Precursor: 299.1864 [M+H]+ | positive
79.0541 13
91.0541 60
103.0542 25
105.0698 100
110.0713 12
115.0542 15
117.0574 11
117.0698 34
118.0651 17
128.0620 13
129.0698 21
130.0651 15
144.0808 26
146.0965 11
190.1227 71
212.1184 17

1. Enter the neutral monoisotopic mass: 298.1794
2. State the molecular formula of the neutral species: C17H22N4O
3. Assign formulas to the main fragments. 190.1227 C12H16NO+, 144.0808 C10H10N+, 129.0698 C10H9+, 118.0651 C8H8N+, 117.0698 C9H9+, 105.0698 C8H9+, 103.0542 C8H7+, 91.0541 C7H7+
4. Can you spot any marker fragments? 91.0541 = benzyl/tropylium
5. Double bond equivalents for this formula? 9
6. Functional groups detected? tertiary amine; benzene ring; morpholine; pyrimidine
7. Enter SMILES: Cc1cc(NC(CN2CCOCC2)c2ccccc2)ncn1
8. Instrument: Orbitrap ID-X
9. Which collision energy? NCE 60%
